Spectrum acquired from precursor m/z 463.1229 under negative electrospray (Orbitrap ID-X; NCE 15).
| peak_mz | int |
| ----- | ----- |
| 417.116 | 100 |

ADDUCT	[M+HCOO]-
NEUTRAL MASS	418.1253
FORMULA	C20H17F3N4O3
FRAGMENTS	417.116 C20H16F3N4O3-
NEUTRAL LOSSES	CH2O2 (formic acid from the adduct) to 417.116
SMILES	c1(Nc2cc(-c3cccc(C(=O)NCCO)c3)ncn2)ccc(OC(F)(F)F)cc1
NAME	GNF-5
